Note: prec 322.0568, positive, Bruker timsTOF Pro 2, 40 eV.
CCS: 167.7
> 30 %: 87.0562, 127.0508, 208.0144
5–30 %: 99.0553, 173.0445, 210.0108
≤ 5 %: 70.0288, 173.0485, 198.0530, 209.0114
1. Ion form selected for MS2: [M+H]+
2. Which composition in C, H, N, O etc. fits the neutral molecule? C12H11ClF3N3O2
3. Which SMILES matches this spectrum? O=C(CNc1ccc(Cl)c(C(F)(F)F)c1)N1CCNC1=O
